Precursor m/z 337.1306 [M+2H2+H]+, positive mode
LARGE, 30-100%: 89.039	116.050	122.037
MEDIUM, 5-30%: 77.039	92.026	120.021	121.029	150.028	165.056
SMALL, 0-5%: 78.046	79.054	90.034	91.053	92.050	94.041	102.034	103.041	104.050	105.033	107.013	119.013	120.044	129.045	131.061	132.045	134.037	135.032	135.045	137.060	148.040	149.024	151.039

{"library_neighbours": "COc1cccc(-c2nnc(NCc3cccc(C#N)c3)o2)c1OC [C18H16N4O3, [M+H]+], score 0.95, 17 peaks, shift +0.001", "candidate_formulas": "C11H18ClN6O2P (+0.9 ppm), C17H17ClN2O3 (-2.2 ppm), C8H18F2N6O2S2 (+5.9 ppm), C10H19F3N4OS2 (-9.7 ppm); 80 CHNOPSFCl formulas within 10 ppm", "formula": "C17H17ClN2O3", "precursor_ion": "C17H22ClN2O3+", "fragments": "129.045 C8H5N2+; 121.029 C7H5O2+; 116.050 C8H6N+; 105.033 C7H5O+; 104.050 C7H6N+; 89.039 C7H5+; 79.054 C6H7+; 77.039 C6H5+", "smiles": "CNC(=O)c1ccc(NCc2cccc(C(=O)OC)c2)cc1Cl", "name": "methyl 3-({[3-chloro-4-(methylcarbamoyl)phenyl]amino}methyl)benzoate", "instrument": "Bruker timsTOF Pro 2", "collision_energy": "60 eV", "ccs": "185.1"}
